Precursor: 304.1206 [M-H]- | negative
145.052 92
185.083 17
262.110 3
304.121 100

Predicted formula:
C17H15N5O
Determine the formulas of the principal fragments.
262.110 C15H12N5-, 185.083 C10H9N4-, 145.052 C7H5N4-
Deduced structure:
c12nccnc1ccc(NC1CC(=O)N(c3ccccc3)C1)n2
Instrument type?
Bruker timsTOF Pro 2
Energy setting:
20 eV
CCS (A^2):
175.4
